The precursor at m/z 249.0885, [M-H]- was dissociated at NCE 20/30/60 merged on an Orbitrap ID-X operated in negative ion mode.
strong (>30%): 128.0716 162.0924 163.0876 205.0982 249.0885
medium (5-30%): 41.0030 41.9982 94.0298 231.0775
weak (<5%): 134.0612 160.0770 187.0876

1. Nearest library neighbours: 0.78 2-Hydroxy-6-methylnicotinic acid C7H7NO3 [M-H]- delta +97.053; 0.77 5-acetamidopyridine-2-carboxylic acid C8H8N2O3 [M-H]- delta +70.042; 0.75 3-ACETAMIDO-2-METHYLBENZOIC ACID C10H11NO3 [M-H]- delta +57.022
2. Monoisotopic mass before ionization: 250.0954
3. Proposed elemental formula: C12H14N2O4
4. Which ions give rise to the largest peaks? 205.0982 C11H13N2O2-; 163.0876 C9H11N2O-; 128.0716 C6H10NO2-
5. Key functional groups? carboxylic acid, amide, pyridine, piperidine
6. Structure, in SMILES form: O=C(O)C1CCCCN1C(=O)c1ccc(=O)[nH]c1
